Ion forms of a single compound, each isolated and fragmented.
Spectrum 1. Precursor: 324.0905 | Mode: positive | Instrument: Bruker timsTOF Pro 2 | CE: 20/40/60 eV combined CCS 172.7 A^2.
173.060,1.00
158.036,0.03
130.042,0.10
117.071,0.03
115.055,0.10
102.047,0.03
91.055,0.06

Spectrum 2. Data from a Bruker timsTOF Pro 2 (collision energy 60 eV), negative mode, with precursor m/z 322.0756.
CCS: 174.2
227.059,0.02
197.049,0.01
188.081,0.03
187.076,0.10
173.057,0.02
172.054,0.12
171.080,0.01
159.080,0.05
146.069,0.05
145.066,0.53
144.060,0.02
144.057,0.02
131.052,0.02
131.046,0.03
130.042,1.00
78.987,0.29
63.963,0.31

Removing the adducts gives 323.0832 from 324.0905 as [M+H]+; 323.0829 from 322.0756 as [M-H]-.
Q: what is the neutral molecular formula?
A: C15H17NO5S
Q: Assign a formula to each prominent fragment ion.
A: from the [M-H]- precursor, 172.054 C11H8O2-, 145.066 C10H9O-, 130.042 C9H6O-, 78.987 CH3O2S-, 63.963 O2S-
Q: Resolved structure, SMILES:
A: C1(NC(=O)c2coc3ccc(CC)cc23)CS(=O)(=O)CC1O
Q: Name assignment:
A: 5-ethyl-N-[(3S,4S)-4-hydroxy-1,1-dioxo-1lambda6-thiolan-3-yl]-1-benzofuran-3-carboxamide
